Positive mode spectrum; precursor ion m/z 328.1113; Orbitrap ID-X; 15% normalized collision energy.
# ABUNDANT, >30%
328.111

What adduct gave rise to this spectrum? [M+H]+. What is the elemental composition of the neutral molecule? C17H17N3O2S.
